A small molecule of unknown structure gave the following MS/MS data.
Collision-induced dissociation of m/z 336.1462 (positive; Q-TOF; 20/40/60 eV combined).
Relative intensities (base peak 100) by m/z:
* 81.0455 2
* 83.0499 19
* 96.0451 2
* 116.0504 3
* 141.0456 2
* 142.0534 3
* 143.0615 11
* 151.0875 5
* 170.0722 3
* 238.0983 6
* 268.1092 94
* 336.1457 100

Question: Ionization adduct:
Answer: [M+H]+
Question: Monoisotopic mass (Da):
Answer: 335.1382
Question: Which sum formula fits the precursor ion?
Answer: C18H18N5O2+
Question: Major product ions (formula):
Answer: 268.1092 C15H14N3O2+, 238.0983 C14H12N3O+, 151.0875 C8H11N2O+, 143.0615 C9H7N2+, 83.0499 C5H7O+
Question: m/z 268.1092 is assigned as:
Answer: C15H14N3O2+
Question: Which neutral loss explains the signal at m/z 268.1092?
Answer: C3H4N2
Question: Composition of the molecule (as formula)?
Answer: C18H17N5O2
Question: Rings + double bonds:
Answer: 13
Question: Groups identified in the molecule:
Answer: nitrile; benzene ring; pyrazole
Question: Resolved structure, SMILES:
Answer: Cc1c(C#N)cccc1-c1nnc(C2OCCC2Cn2cccn2)o1
Question: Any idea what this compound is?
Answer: 2-methyl-3-{5-[(2S,3S)-3-[(1H-pyrazol-1-yl)methyl]oxolan-2-yl]-1,3,4-oxadiazol-2-yl}benzonitrile
